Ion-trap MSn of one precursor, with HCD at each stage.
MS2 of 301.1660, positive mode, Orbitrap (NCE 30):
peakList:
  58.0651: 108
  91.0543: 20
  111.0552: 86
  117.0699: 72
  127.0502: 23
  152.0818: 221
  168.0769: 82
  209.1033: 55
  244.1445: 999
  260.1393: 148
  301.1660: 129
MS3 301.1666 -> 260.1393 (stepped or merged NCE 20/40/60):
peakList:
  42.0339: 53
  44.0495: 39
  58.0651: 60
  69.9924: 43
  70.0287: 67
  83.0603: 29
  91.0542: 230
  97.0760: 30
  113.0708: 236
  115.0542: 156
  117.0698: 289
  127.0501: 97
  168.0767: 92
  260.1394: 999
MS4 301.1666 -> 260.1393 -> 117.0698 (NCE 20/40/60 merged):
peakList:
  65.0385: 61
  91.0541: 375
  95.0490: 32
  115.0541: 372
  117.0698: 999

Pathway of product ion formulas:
C16H21N4O2+ -(C2H3N)-> C14H18N3O2+ -(C5H9N3O2)-> C9H9+
1. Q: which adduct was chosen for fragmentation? [M+H]+
2. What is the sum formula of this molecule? C16H20N4O2
3. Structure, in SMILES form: Cc1nonc1C(=O)N1CCN(C)C(Cc2ccccc2)C1
